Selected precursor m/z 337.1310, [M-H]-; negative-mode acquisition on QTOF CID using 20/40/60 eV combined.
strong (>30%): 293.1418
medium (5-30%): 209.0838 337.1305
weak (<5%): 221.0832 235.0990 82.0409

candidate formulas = C15H27FO3S2 (-0.9 ppm), C18H18N4O3 (+1.1 ppm), C11H23FN6OS2 (+7.1 ppm), C14H24ClFN2O4 (-7.6 ppm), C15H22N4O3S (-8.8 ppm); 56 CHNOPSFCl formulas within 10 ppm
formula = C18H18N4O3
fragments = 293.1418 C17H17N4O-, 221.0832 C13H9N4-, 209.0838 C12H9N4-
neutral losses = CO2 (carbon dioxide) to 293.1418
smiles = COC1(C(=O)O)CCN(c2cc(-c3ccccc3)nc3ccnn23)C1
